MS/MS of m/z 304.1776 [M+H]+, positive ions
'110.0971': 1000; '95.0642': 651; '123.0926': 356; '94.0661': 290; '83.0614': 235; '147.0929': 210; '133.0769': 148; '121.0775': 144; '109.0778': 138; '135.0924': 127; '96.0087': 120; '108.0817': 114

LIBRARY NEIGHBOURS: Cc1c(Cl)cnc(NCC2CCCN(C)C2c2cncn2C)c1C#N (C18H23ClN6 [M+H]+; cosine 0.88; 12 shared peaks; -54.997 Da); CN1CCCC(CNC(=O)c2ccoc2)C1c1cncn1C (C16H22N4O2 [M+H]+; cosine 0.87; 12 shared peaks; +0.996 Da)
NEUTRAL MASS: 303.1695
CANDIDATE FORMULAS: C15H21N5O2 (+2.6 ppm), C13H26N3O3P (-2.8 ppm), C14H26ClN3O2 (-3.4 ppm), C10H22ClN9 (+5.5 ppm); 14 CHNOPSFCl formulas within 10 ppm
FORMULA: C15H21N5O2
PRECURSOR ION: C15H22N5O2+
NAME: N-{[(2R,3S)-1-methyl-2-(1-methyl-1H-imidazol-5-yl)piperidin-3-yl]methyl}-1,2-oxazole-3-carboxamide
SMILES: CN1CCCC(CNC(=O)c2ccon2)C1c1cncn1C
INSTRUMENT: Bruker timsTOF Pro 2
COLLISION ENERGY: 60 eV
CCS: 171.9
